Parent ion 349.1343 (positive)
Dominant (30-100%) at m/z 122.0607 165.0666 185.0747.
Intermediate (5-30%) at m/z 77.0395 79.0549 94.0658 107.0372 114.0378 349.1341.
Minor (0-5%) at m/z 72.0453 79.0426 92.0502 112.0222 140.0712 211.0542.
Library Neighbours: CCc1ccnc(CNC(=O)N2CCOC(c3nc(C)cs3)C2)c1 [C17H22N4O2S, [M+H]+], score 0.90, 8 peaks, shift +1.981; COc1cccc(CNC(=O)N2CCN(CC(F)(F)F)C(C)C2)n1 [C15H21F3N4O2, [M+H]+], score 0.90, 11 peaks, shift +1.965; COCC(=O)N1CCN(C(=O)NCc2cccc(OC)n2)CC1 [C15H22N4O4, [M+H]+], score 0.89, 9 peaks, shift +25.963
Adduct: [M+H]+
Candidate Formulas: C24H16N2O (+2.2 ppm), C14H17FN8S (-3.1 ppm), C17H26Cl2O3 (+3.2 ppm), C16H20N4O3S (+4.1 ppm); 84 CHNOPSFCl formulas within 10 ppm
Formula: C16H20N4O3S
Fragments: 185.0747 C8H13N2OS+; 165.0666 C8H9N2O2+; 122.0607 C7H8NO+; 114.0378 C5H8NS+; 94.0658 C6H8N+; 92.0502 C6H6N+; 77.0395 C6H5+; 72.0453 C3H6NO+
Smiles: COc1cccc(CNC(=O)N2CCOC(c3nc(C)cs3)C2)n1
Instrument: Bruker timsTOF Pro 2
Collision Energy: stepped 20/40/60 eV
Ccs: 175.6
